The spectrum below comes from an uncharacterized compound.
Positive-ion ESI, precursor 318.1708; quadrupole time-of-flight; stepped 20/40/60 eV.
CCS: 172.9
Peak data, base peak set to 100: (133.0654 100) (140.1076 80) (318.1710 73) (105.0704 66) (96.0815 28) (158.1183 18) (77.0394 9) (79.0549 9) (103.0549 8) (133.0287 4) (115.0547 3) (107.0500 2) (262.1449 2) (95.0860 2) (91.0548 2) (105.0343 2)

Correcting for [M+H]+, the parent compound comes out at 318.1708 - 1.0073 = 317.1635 Da.
How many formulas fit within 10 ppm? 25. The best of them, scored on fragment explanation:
C11H23N7O2S +0.4 ppm, 95%
C18H23NO4 +2.6 ppm, 97%
C12H24N5O3P +5.8 ppm, 98%
C11H20FN7O3 +7.4 ppm, 95%
C13H21F2N5O2 -8.9 ppm, 95%
Result: C18H23NO4 (+2.6 ppm, RDBE 8). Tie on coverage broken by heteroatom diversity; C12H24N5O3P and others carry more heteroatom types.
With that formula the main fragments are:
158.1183 C8H16NO2+, loss of C10H8O2
140.1076 C8H14NO+, loss of C10H10O3
133.0654 C9H9O+, loss of C9H15NO3
133.0287 C8H5O2+, loss of C10H19NO2
105.0704 C8H9+, loss of C10H15NO4
103.0549 C8H7+, loss of C10H17NO4
96.0815 C6H10N+, loss of C12H14O4
79.0549 C6H7+, loss of C12H17NO4
77.0394 C6H5+, loss of C12H19NO4; phenyl
Which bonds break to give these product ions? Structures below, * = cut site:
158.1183 *N1CCCC(CCC(=O)O)C1
133.0654 *C1CCOc2ccccc21
96.0815 *CC1CCCN(*)C1
79.0549 *c1ccccc1*
Identified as O=C(O)CCC1CCCN(C(=O)C2CCOc3ccccc32)C1 (molecular formula C18H23NO4).
